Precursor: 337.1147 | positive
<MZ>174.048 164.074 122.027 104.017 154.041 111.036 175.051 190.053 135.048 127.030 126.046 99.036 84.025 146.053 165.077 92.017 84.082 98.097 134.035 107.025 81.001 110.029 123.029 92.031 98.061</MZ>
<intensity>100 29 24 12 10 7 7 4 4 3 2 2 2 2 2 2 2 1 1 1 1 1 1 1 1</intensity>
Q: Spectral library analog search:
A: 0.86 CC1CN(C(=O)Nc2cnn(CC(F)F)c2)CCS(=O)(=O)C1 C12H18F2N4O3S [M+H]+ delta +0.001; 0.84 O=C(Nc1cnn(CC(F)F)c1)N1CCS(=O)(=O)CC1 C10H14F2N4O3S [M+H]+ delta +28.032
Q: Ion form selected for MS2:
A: [M+H]+
Q: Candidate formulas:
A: C12H18F2N4O3S (+2.0 ppm), C12H21FN4O2S2 (-4.7 ppm), C19H22Cl2O (+7.9 ppm), C16H20ClF3O2 (-8.8 ppm); 83 CHNOPSFCl formulas within 10 ppm
Q: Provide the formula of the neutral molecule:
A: C12H18F2N4O3S
Q: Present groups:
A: sulfone; urea; pyrazole
Q: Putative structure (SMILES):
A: CC1CCN(C(=O)Nc2cnn(CC(F)F)c2)CCS1(=O)=O
Q: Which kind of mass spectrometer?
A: Bruker timsTOF Pro 2
Q: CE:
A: 40 eV
Q: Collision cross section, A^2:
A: 177.9
